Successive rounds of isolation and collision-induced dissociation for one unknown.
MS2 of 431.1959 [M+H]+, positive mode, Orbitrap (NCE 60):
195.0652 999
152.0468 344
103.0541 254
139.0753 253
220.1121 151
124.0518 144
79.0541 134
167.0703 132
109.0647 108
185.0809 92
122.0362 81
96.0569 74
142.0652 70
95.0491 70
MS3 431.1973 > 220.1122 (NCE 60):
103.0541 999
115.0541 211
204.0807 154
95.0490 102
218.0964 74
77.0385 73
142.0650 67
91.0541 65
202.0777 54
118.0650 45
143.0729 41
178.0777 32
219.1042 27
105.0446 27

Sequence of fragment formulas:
C26H27N2O4+ -(C10H13NO4)-> C16H14N+
Proposed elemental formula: C26H26N2O4. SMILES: COc1cc(C(=O)NCC(c2ccccc2)c2c[nH]c3ccccc23)cc(OC)c1OC.
